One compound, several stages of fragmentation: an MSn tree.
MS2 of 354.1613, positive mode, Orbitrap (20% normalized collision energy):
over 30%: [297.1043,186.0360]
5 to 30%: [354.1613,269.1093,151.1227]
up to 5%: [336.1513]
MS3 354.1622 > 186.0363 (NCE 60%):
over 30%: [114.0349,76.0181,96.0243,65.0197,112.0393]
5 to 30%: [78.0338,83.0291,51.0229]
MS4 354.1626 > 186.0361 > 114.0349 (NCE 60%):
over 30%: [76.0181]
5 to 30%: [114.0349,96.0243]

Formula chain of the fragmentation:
C17H22F2N3O3+ -(C9H16N2O)-> C8H6F2NO2+
- Selected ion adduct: [M+H]+
- Elemental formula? C17H21F2N3O3
- Identify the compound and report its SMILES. O=C(NC1CC1)C1CCCN(C(=O)c2cccnc2OCC(F)F)C1
